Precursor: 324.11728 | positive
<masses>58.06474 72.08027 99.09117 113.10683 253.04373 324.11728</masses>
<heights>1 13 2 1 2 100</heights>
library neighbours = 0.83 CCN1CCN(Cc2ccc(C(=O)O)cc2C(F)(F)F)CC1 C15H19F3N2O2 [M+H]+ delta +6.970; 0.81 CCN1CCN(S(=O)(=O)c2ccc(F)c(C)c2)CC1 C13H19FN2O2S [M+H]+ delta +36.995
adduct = [M+H]+
formula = C15H18FN3O2S
class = Organoheterocyclic compounds / Isoquinolines and derivatives
groups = secondary amine; sulfonamide; benzene ring; pyridine; aryl fluoride
smiles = CC1CNCCCN1S(=O)(=O)c1cccc2cncc(F)c12
name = Ripasudil
instrument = Orbitrap ID-X
collision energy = 20% (normalized)
